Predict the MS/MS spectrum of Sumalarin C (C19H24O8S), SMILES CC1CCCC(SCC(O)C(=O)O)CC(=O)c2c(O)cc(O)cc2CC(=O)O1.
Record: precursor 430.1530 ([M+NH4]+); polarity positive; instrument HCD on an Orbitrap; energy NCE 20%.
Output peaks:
245.0846 (999), 169.0499 (414), 291.1233 (232, C16H19O5+), 123.0805 (204), 203.0740 (82), 273.1127 (66, C16H17O4+), 413.1270 (65, C19H25O8S+), 193.0501 (47), 217.0897 (42), 99.0805 (41), 123.0440 (34), 195.0294 (31)
